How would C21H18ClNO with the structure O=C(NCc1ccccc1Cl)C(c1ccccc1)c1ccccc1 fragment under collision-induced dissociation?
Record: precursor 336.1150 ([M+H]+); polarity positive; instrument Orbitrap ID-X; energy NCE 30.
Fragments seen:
	125.0152,"100" = C7H6Cl+
	140.0261,"6" = C7H7ClN+
	142.0417,"4" = C7H9ClN+
	152.0260,"4" = C8H7ClN+
	167.0855,"39" = C13H11+
	201.0466,"20"
	230.0733,"49" = C14H13ClN+
	336.1151,"32" = C21H19ClNO+
